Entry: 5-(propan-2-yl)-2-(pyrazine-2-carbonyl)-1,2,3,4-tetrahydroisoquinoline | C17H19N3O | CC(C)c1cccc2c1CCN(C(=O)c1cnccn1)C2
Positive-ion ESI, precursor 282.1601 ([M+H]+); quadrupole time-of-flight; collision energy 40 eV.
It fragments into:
MZ                    relative abundance    annotation
222.103               12                    C14H12N3+
174.128               11                    C12H16N+
159.117               48                    C12H15+
157.102               14                    C12H13+
144.094               89                    C11H12+
143.085               13                    C11H11+
142.078               16                    C11H10+
131.086               100                   C10H11+
129.070               90                    C10H9+
119.086               48                    C9H11+
117.070               77                    C9H9+
115.055               35                    C9H7+
107.024               23                    C5H3N2O+
105.070               88                    C8H9+
91.055                38                    C7H7+
79.030                91                    C4H3N2+
CCS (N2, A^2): 168.9
